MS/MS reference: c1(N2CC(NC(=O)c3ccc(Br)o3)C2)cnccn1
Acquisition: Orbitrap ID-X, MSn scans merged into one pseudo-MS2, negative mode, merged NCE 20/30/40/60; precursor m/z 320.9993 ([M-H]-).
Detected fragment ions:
strong (>30%): 78.918 [Br-]
medium (5-30%): 41.998 [CNO-] 44.998 175.062 [C8H7N4O-] 193.072 320.998 [C12H10BrN4O2-]
